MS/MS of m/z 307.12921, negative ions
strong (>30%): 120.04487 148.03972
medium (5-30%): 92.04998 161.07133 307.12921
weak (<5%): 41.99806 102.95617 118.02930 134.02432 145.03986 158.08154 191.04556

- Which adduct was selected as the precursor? [M-H]-
- Anyone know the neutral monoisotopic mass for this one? 308.1372
- Elemental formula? C15H20N2O5
- Give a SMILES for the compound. COCCC(C)(O)CNC(=O)Cn1c(=O)oc2ccccc21
- MS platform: Orbitrap ID-X
- CE: NCE 30
